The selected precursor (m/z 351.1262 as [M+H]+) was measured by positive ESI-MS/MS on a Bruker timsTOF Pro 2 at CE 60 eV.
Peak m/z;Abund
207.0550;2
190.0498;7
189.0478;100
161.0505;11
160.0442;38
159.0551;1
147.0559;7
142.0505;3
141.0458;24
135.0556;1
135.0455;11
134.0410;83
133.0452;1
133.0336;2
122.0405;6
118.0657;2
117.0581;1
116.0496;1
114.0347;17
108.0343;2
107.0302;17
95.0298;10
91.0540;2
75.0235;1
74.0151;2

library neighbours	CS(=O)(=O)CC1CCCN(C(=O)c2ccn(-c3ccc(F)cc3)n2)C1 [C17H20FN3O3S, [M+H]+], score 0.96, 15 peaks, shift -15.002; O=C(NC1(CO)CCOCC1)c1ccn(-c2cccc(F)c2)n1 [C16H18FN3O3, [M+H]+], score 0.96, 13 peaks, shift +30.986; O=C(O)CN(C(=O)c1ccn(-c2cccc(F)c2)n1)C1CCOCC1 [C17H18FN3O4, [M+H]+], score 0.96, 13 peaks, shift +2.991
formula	C19H15FN4O2
fragments	189.0478 C10H6FN2O+; 160.0442 C9H5FN2+; 95.0298 C6H4F+
groups	amide, lactam, benzene ring, pyrazole, aryl fluoride
smiles	O=C1CCc2ccc(NC(=O)c3ccn(-c4ccccc4F)n3)cc2N1
